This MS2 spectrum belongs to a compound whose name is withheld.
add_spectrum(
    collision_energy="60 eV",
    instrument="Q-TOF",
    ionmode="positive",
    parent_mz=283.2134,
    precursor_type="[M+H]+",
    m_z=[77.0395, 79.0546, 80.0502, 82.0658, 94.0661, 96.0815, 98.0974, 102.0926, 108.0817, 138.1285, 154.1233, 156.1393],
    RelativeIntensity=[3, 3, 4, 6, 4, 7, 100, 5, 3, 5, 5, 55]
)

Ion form [M+H]+; neutral M computed as 283.2134 - 1.0073 = 282.2061.
10 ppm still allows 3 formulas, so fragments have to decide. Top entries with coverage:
C14H26N4O2 +1.9 ppm, 100%
C11H27FN4O3 -2.1 ppm, 2%
C9H27ClN8 +5.0 ppm, 2%
The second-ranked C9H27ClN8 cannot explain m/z 156.1393, whereas C14H26N4O2 assigns it as C9H18NO+.
Top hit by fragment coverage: C14H26N4O2 [+1.9 ppm, RDBE 4]
Key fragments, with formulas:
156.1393 C9H18NO+, loss of C5H9N3O
154.1233 C9H16NO+, loss of C5H11N3O
98.0974 C6H12N+, loss of C8H15N3O2
96.0815 C6H10N+, loss of C8H17N3O2
82.0658 C5H8N+, loss of C9H19N3O2
ID: Cc1nc(CN(C)CC2CCN(CC(C)O)CC2)no1  FORMULA: C14H26N4O2
Stereochemical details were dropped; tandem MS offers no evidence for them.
